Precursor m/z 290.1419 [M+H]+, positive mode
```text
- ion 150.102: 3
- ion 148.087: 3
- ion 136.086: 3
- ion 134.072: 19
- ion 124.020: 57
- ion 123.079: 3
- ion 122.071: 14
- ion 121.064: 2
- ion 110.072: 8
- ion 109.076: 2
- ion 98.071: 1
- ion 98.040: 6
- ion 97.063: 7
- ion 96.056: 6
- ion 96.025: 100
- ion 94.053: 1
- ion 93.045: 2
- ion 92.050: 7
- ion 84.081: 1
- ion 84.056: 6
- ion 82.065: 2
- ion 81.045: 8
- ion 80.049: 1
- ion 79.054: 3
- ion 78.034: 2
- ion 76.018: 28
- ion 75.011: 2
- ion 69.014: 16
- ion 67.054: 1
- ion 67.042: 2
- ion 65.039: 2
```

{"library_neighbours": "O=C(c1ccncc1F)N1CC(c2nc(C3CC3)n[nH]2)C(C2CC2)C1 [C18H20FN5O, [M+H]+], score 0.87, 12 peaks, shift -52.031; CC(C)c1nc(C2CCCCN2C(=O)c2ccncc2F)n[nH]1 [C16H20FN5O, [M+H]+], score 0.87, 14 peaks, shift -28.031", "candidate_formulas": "C6H18ClF2N9 (+1.5 ppm), C14H16FN5O (+2.5 ppm), C14H19N5S (-5.2 ppm), C9H19N7O2S (+8.7 ppm); 20 CHNOPSFCl formulas within 10 ppm", "formula": "C14H16FN5O", "rdbe": "9", "groups": "amide, pyridine, piperidine, aryl fluoride", "smiles": "Cc1nc(C2CCCCN2C(=O)c2ccncc2F)n[nH]1", "instrument": "Bruker timsTOF Pro 2", "collision_energy": "60 eV", "ccs": "166.3"}
